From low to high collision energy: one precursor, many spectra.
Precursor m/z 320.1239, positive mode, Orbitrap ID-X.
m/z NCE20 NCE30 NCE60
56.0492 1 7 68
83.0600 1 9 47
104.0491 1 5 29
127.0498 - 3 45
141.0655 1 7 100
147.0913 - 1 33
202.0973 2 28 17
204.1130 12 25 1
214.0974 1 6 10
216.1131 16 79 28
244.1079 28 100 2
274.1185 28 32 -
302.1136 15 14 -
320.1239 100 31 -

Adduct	[M+H]+
Formula	C15H17N3O5
Smiles	Cc1c(NC(=O)COCC(=O)O)c(=O)n(-c2ccccc2)n1C
